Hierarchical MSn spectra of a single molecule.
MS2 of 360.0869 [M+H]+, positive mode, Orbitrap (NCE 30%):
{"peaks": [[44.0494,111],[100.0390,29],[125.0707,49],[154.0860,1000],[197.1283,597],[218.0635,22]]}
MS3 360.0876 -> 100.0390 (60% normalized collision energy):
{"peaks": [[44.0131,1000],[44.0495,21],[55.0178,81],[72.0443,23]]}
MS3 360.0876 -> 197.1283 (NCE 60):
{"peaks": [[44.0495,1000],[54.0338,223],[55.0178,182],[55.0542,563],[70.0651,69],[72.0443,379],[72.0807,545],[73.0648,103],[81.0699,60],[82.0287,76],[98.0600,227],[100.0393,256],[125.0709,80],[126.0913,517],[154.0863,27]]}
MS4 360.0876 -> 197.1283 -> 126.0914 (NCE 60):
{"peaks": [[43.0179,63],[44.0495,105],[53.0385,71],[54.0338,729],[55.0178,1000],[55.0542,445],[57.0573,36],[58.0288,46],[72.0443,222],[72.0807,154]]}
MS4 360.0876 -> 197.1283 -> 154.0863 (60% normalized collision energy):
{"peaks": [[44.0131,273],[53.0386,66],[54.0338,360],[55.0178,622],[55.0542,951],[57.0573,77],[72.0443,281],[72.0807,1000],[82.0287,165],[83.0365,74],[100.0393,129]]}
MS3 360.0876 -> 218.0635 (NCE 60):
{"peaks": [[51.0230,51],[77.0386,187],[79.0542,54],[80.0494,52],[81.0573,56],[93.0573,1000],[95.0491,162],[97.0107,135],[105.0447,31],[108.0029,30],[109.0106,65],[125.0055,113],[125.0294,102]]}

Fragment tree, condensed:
C15H20Cl2N3O3+ -(C11H14Cl2N2O)-> C4H6NO2+
C15H20Cl2N3O3+ -(C5H3Cl2NO)-> C10H17N2O2+ -(C3H5NO)-> C7H12NO+
C15H20Cl2N3O3+ -(C5H3Cl2NO)-> C10H17N2O2+ -(C2H5N)-> C8H12NO2+
1. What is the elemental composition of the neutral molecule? C15H19Cl2N3O3
2. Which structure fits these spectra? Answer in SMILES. CN1CC(C(=O)NC(C)(C)COc2ncc(Cl)cc2Cl)CC1=O
